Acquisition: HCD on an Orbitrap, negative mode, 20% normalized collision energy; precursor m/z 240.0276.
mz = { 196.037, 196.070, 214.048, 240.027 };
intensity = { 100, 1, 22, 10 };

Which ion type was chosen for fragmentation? [M-H]-
Possible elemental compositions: C11H6F3NO2 (-0.8 ppm), C7H12ClNO6 (-1.8 ppm), C6H7ClF3N5 (+2.8 ppm), C7H16NO2PS2 (-4.7 ppm); 11 CHNOPSFCl formulas within 5 ppm
Composition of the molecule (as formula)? C11H6F3NO2
Can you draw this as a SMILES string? O=C(O)c1cncc2c(C(F)(F)F)cccc12
